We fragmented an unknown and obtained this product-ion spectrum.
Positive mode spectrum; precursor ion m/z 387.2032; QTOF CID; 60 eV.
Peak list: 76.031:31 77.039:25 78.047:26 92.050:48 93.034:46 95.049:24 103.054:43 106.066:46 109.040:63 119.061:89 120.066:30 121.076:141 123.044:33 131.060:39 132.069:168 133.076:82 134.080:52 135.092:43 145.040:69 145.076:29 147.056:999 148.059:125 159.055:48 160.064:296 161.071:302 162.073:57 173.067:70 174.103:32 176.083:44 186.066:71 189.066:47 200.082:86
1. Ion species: [M+H]+
2. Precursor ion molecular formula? C20H27N4O4+
3. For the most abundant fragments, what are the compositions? 200.082 C11H10N3O+; 186.066 C10H8N3O+; 161.071 C9H9N2O+; 160.064 C9H8N2O+; 147.056 C8H7N2O+; 132.069 C8H8N2+; 121.076 C7H9N2+; 119.061 C7H7N2+
4. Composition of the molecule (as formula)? C20H26N4O4
5. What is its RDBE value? 10
6. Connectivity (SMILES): CC(C)NC(=O)c1cnn2c1CC(CNC(=O)COc1ccc(O)cc1)CC2
